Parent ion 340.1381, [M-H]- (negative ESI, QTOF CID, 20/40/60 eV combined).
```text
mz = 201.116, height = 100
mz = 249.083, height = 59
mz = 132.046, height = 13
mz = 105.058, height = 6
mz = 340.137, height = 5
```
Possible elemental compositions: C14H22F3NO5 (+1.1 ppm), C20H23NO2S (+1.3 ppm), C7H20ClF4N9 (-3.7 ppm), C11H20N9O2P (-7.0 ppm), C14H28ClNO4S (+7.7 ppm); 49 CHNOPSFCl formulas within 10 ppm. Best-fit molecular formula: C20H23NO2S. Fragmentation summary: 249.083 C13H15NO2S-; 201.116 C13H15NO-; 132.046 C8H6NO-; 105.058 C7H7N-. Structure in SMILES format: O=C(Nc1cccc(CS(=O)Cc2ccccc2)c1)C1CCCC1.
